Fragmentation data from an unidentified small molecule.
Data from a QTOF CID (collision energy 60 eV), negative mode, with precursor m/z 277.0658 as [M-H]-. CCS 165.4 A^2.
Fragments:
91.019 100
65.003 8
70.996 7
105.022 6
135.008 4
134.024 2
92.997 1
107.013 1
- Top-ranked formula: C13H14N2O3S
- Annotated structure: Cc1nc(C)c(CNC(=O)c2c(O)cccc2O)s1
